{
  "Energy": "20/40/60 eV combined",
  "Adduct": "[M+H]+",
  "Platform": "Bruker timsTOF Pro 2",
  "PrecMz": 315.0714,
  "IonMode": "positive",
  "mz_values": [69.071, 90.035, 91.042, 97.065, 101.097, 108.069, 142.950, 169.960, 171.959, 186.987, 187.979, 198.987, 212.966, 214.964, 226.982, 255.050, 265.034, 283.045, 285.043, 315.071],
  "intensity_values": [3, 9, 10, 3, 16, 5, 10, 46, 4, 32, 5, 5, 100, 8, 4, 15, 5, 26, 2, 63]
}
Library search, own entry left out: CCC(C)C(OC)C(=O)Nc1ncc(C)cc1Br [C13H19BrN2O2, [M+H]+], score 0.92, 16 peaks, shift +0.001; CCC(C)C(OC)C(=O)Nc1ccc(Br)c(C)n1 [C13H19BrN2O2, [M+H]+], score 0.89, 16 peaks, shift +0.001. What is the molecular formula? C13H19BrN2O2. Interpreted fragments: 283.045 C12H16BrN2O+, 255.050 C11H16BrN2+, 212.966 C7H6BrN2O+, 186.987 C6H8BrN2+, 169.960 C6H5BrN+, 101.097 C6H13O+, 91.042 C6H5N+, 90.035 C6H4N+. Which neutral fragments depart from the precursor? CH4O (methanol) to 283.045. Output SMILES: CCC(C)C(OC)C(=O)Nc1cc(C)c(Br)cn1. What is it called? N-(5-bromo-4-methylpyridin-2-yl)-2-methoxy-3-methylpentanamide.
